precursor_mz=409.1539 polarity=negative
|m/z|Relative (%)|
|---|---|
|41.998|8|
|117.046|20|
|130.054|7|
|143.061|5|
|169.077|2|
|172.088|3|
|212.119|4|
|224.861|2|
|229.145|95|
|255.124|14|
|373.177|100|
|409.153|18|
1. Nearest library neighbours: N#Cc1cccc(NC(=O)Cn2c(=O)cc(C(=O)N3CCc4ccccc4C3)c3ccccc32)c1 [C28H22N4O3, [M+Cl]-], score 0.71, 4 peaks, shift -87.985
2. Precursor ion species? [M+Cl]-
3. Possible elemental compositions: C20H26N2O5 (+0.9 ppm), C21H22N6O (-2.7 ppm), C16H30F3O4P (+3.0 ppm); 37 CHNOPSFCl formulas within 5 ppm
4. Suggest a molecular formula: C21H22N6O
5. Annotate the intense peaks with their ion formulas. 373.177 C21H21N6O-, 255.124 C14H15N4O-, 229.145 C13H17N4-, 212.119 C13H14N3-, 143.061 C9H7N2-, 130.054 C8H6N2-, 117.046 C7H5N2-, 41.998 CNO-
6. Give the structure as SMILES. CN1CCC(NC(=O)Nc2ccc(C#N)cc2)CC1c1nc2ccccc2[nH]1
7. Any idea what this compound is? Glasdegib
8. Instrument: Orbitrap ID-X, MSn scans merged into one pseudo-MS2
9. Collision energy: stepped or merged NCE 15/20/40/60
